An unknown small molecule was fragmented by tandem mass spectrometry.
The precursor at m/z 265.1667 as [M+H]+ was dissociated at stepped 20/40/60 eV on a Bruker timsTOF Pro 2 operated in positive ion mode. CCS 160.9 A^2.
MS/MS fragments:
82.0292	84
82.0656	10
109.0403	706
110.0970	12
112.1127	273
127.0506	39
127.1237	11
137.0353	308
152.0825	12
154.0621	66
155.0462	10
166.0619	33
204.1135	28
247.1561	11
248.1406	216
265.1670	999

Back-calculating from [M+H]+, 265.1667 - 1.0073 yields a neutral mass of 264.1594 Da.
Of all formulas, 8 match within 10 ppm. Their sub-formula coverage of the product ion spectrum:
C10H21FN4O3 -1.3 ppm, 17%
C13H20N4O2 +3.0 ppm, 98%
C11H25N2O3P -3.2 ppm, 17%
C8H21ClN8 +6.3 ppm, 17%
C8H21ClN8 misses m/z 247.1561; C13H20N4O2 gets it as C13H19N4O+.
Preferred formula C13H20N4O2 -- +3.0 ppm, RDBE 6, strongest fragment support.
Candidate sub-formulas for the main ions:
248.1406 C13H18N3O2+, loss of ammonia (H3N)
166.0619 C7H8N3O2+, loss of C6H13N
154.0621 C6H8N3O2+, loss of C7H13N
137.0353 C6H5N2O2+, loss of C7H16N2
112.1127 C7H14N+, loss of C6H7N3O2
109.0403 C5H5N2O+, loss of C8H16N2O
82.0292 C4H4NO+, loss of C9H17N3O
Bond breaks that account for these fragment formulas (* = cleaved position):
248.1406 *CCC1CCN(C(=O)c2ncc(OC)cn2)CC1
154.0621 *N(*)C(=O)c1ncc(OC)cn1
137.0353 *C(=O)c1ncc(OC)cn1
109.0403 *c1ncc(OC)cn1
We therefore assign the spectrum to COc1cnc(C(=O)N2CCC(CCN)CC2)nc1, a compound of formula C13H20N4O2.
